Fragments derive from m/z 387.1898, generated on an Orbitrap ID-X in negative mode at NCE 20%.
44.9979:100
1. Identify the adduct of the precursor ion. [M+HCOO]-
2. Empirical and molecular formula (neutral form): C18H25F3N2O
3. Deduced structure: CCC(C(=O)NCC1CCN(CC(F)(F)F)CC1)c1ccccc1
